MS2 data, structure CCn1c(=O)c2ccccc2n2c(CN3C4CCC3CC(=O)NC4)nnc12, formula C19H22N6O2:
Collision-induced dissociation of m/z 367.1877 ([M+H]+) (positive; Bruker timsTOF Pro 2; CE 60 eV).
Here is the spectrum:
* 82.0662 = 105 <C5H8N+>
* 102.0342 = 74
* 111.0922 = 1000 <C6H11N2+>
* 116.0502 = 146
* 130.0295 = 130
* 144.0451 = 355
* 153.1030 = 252 <C8H13N2O+>
* 155.0606 = 54
* 171.0561 = 109
* 184.0637 = 48 <C9H6N5+>
* 187.0624 = 175 <C9H7N4O+>
* 199.0622 = 218 <C10H7N4O+>
